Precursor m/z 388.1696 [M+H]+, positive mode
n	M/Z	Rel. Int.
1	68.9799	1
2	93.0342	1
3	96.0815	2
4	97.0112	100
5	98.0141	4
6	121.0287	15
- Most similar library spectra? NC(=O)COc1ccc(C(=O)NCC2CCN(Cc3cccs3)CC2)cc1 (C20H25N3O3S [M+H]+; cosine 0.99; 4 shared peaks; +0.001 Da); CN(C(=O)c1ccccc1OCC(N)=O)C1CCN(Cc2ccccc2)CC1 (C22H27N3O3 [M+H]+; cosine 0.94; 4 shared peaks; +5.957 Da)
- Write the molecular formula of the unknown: C20H25N3O3S
- Report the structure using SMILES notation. NC(=O)COc1ccccc1C(=O)NCC1CCN(Cc2cccs2)CC1
- Instrument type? Bruker timsTOF Pro 2
- Collision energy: 60 eV
- Collision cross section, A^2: 190.1
